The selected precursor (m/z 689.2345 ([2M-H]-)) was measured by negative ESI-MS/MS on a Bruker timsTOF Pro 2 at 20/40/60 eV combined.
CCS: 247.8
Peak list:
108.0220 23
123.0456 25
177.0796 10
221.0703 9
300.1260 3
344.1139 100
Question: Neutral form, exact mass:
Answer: 345.1212
Question: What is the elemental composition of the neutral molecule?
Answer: C18H19NO6
Question: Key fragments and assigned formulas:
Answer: 344.1139 C18H18NO6-, 177.0796 C10H11NO2-, 123.0456 C7H7O2-, 108.0220 C6H4O2-
Question: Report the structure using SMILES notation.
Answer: COc1ccccc1OCc1ccc(C(=O)N2CCCC2C(=O)O)o1
